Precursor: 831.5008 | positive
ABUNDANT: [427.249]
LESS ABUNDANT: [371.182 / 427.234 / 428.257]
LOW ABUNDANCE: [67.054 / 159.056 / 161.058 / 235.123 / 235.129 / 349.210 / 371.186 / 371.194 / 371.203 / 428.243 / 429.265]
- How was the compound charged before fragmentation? [2M+Na]+
- Give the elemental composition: C25H32N4O
- For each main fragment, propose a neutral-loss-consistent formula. 371.182 C21H24N4NaO+
- Enter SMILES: Cc1ccccc1CN(Cc1cccnc1)C(=O)c1cc(C(C)C)n(C(C)(C)C)n1
- Instrument: Bruker timsTOF Pro 2
- Collision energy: 60 eV
- Collision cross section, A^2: 288.8
